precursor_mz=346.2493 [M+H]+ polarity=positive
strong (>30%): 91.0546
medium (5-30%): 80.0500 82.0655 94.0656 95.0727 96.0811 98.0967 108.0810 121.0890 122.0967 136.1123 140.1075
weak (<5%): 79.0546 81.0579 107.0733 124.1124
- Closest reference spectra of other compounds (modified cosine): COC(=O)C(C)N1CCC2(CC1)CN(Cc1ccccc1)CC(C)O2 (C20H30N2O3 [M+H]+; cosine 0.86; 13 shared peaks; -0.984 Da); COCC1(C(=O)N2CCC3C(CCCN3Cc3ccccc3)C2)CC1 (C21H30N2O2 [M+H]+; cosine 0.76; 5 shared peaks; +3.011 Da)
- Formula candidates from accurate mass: C20H31N3O2 (+1.1 ppm), C17H32FN3O3 (-2.2 ppm), C18H36NO3P (-3.6 ppm), C15H31F4N3O (+4.9 ppm); 13 CHNOPSFCl formulas within 10 ppm
- what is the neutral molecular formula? C20H31N3O2
- Enter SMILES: CCC(C(N)=O)N1CCC2(CC1)CN(Cc1ccccc1)CC(C)O2
- Which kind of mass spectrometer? Bruker timsTOF Pro 2
- Collision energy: 60 eV
- CCS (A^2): 185.2
